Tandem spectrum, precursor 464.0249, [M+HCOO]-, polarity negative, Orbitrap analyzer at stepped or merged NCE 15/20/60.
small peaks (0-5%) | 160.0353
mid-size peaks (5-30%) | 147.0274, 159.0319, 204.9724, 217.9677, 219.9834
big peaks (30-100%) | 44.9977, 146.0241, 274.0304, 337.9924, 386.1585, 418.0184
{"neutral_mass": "419.0264", "precursor_ion": "C17H19ClNO8S2-", "fragments": "418.0184 C16H17ClNO6S2-, 337.9924 C11H13ClNO5S2-, 274.0304 C11H13ClNO3S-, 219.9834 C7H7ClNO3S-, 217.9677 C7H5ClNO3S-, 204.9724 C7H6ClO3S-", "neutral_losses": "CH2O2 (formic acid from the adduct) to 418.0184", "formula": "C16H18ClNO6S2", "rdbe": "8", "groups": "sulfone, methoxy, sulfonamide, benzene ring, pyrrolidine, furan, aryl chloride", "smiles": "COc1ccc(S(=O)(=O)N2CCC(S(=O)(=O)Cc3ccco3)C2)cc1Cl"}
